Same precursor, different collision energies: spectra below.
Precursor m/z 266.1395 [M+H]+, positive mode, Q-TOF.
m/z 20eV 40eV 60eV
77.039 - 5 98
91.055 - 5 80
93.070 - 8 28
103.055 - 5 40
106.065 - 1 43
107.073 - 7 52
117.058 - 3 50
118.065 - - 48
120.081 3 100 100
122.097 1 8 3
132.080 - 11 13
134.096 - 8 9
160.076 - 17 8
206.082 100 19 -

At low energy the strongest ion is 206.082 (C11H12NO3+), but at high energy 120.081 (C8H10N+) outgrows it.
Formula: C14H19NO4
Smiles: Cc1cc(C)c(C(=O)O)cc1NC(=O)COC(C)C
